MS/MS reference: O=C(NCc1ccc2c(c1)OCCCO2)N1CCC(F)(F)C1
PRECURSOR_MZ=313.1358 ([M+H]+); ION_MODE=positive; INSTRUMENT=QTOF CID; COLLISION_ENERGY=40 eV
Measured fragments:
(79.0543,5), (107.0494,7), (114.0352,8),
(117.0704,9), (123.0449,9), (134.0419,78),
(135.0447,69), (163.0761,100)
CCS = 172.2
